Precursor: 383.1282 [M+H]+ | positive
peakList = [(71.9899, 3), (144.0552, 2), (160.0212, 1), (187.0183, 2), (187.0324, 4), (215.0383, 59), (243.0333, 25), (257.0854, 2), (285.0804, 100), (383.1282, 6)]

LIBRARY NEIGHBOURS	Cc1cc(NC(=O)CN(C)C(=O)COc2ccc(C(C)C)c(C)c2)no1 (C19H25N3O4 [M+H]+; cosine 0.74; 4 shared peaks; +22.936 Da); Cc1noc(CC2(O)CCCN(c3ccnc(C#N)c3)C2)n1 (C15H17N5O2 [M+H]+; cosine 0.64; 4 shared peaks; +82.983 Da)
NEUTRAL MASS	382.1212
CANDIDATE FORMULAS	C18H18N6O2S (-0.7 ppm), C25H18O4 (+1.1 ppm), C20H19ClN4O2 (+3.3 ppm); 72 CHNOPSFCl formulas within 5 ppm
FORMULA	C18H18N6O2S
FRAGMENTS	285.0804 C14H13N4OS+; 243.0333 C11H7N4OS+; 215.0383 C10H7N4S+
SMILES	Cc1cc(NC(=O)CSc2nnc3c4ccccc4n(C(C)C)c3n2)no1
NAME	2-(9-Isopropyl-9H-1,3,4,9-tetraaza-fluoren-2-ylsulfanyl)-N-(5-methyl-isoxazol-3-yl)-acetamide
INSTRUMENT	Orbitrap ID-X
COLLISION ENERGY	stepped or merged NCE 15/20/60
